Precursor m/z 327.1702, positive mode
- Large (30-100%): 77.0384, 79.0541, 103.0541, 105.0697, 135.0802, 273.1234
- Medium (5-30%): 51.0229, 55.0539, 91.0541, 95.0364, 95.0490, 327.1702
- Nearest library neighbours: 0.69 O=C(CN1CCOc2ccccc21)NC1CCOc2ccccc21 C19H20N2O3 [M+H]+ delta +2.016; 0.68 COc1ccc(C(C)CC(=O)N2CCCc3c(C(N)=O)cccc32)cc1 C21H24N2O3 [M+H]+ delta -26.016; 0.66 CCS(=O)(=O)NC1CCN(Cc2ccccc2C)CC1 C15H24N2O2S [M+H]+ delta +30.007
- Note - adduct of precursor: [M+H]+
- Candidate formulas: C17H24F2N2S (+0.3 ppm), C19H22N2O3 (-0.4 ppm), C15H26F3O2P (+2.1 ppm), C12H22N8OS (-2.5 ppm), C14H25F3N2OS (-3.2 ppm); 18 CHNOPSFCl formulas within 5 ppm
- Predicted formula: C19H22N2O3
- Exercise: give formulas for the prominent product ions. 273.1234 C15H17N2O3+; 135.0802 C9H11O+; 105.0697 C8H9+; 79.0541 C6H7+; 77.0384 C6H5+
- Diagnostic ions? 91.0541 = benzyl/tropylium; 77.0384 = phenyl
- Functional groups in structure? amide; methoxy; benzene ring; pyridine
- What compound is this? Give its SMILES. COc1ccccc1CCNC(=O)c1ccnc(OCC2CC2)c1
- Instrument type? Orbitrap ID-X, MSn scans merged into one pseudo-MS2
- Energy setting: merged NCE 20/30/40/60
